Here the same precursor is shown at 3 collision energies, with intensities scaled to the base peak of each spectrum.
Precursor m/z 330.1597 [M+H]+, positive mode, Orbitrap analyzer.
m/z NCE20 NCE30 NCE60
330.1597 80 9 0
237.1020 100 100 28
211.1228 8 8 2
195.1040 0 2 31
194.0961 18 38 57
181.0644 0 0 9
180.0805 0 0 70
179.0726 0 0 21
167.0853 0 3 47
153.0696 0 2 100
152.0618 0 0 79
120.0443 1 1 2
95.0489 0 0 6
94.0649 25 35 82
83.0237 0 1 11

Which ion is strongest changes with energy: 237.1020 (C15H13N2O+) at the low end, 153.0696 (C12H9+) at the high end.
Question: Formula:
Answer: C21H19N3O
Question: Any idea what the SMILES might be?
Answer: CC(=NNC(=O)Nc1ccccc1)c1ccc(-c2ccccc2)cc1
